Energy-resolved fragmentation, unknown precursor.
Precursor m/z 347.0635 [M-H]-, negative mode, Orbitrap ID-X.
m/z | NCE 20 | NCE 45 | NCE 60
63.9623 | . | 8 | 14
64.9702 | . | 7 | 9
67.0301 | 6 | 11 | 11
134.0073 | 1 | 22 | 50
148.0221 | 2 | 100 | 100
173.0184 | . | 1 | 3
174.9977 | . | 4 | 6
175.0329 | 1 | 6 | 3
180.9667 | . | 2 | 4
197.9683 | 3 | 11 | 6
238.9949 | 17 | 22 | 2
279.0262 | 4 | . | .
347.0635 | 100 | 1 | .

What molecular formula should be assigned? C15H16N4O2S2. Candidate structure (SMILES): O=S(=O)(NC1CC(Cn2cccn2)C1)c1cnc2ccsc2c1.
